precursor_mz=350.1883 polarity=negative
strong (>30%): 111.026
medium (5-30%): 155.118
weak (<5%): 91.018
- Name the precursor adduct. [M-H]-
- Formula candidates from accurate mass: C18H26FN3O3 (-0.7 ppm), C16H31FNO4P (-5.4 ppm), C17H31ClFNO3 (-5.9 ppm); 31 CHNOPSFCl formulas within 10 ppm
- Identify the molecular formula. C18H26FN3O3
- Label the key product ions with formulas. 155.118 C8H15N2O-, 111.026 C6H4FO-
- What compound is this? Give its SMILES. CCNC(=O)C1CCCN(C(=O)NC(C)COc2ccc(F)cc2)C1
- Instrument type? Bruker timsTOF Pro 2
- CE: stepped 20/40/60 eV
- Collision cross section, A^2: 185.9
